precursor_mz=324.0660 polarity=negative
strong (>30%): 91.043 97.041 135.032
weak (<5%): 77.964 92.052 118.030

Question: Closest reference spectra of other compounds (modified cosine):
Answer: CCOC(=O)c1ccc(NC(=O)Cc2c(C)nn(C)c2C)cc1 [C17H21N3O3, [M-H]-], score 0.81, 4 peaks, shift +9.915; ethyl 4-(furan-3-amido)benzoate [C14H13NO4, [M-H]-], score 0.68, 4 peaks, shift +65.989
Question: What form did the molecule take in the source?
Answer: [M-H]-
Question: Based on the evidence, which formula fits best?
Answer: C13H15N3O5S
Question: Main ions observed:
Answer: 97.041 C4H5N2O-
Question: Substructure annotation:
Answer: ester, methoxy, sulfonamide, benzene ring
Question: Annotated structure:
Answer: COC(=O)c1ccc(S(=O)(=O)NCCc2nc(C)no2)cc1
Question: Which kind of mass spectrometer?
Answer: Bruker timsTOF Pro 2
Question: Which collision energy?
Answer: 60 eV
Question: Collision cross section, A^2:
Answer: 178.9
